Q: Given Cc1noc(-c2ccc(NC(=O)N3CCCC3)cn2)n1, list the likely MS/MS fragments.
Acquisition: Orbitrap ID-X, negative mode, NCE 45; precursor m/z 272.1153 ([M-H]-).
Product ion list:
mz  Int.
41.9981  27
55.0297  3
65.0141  4
65.9981  6
77.0141  3
89.0141  3
116.0250  18
117.0090  11
118.0169  5
132.0199  3
132.0563  5
134.0356  25
158.0355  19
160.0148  100
187.0257  7
201.0414  2
215.0934  3
229.1090  11
231.0883  6
272.1146  3
